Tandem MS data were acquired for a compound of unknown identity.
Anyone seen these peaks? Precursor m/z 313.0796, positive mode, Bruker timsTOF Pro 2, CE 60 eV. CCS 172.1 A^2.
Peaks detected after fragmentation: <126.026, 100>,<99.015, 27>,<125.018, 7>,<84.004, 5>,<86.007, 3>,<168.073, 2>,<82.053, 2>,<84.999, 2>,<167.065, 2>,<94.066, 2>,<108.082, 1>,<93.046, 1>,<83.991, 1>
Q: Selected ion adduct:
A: [M+H]+
Q: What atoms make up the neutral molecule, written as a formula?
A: C12H16N4O2S2
Q: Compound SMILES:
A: CC1CCc2nc(NS(=O)(=O)c3cnn(C)c3)sc2C1
Q: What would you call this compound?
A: 1-methyl-N-(6-methyl-4,5,6,7-tetrahydro-1,3-benzothiazol-2-yl)-1H-pyrazole-4-sulfonamide
